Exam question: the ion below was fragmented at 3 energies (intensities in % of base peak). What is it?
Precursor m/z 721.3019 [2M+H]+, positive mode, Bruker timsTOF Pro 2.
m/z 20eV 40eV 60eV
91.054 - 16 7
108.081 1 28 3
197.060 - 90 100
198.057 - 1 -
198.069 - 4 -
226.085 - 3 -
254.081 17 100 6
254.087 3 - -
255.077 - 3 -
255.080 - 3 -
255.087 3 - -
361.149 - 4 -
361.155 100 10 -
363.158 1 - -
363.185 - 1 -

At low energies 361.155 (C22H21N2O3+) dominates the spectrum; 197.060 (C13H9O2+) does so at high energies.
fragments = 361.155 C22H21N2O3+; 254.081 C15H12NO3+; 197.060 C13H9O2+; 108.081 C7H10N+; 91.054 C7H7+
formula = C22H20N2O3
smiles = O=C(CNC(=O)c1ccc(Oc2ccccc2)cc1)NCc1ccccc1
